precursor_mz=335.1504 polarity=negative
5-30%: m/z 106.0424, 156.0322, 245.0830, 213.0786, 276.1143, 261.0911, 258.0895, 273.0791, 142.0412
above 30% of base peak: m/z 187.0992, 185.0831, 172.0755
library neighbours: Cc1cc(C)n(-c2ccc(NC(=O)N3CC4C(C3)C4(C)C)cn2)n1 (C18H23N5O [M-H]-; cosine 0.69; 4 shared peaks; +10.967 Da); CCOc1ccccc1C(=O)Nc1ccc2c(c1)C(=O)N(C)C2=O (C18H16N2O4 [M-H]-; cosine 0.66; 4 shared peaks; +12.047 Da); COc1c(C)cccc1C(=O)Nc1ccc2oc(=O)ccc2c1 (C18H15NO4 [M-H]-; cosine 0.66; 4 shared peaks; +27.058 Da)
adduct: [M-H]-
formula: C19H20N4O2
fragments: 276.1143 C17H14N3O-; 245.0830 C15H9N4-; 213.0786 C11H9N4O-; 187.0992 C10H11N4-; 185.0831 C10H9N4-
rdbe: 12
groups: amide, methoxy, benzene ring
smiles: CCc1n[nH]c(-c2ccccc2NC(=O)c2ccc(C)c(OC)c2)n1
instrument: Bruker timsTOF Pro 2
collision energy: 60 eV
ccs: 182.2
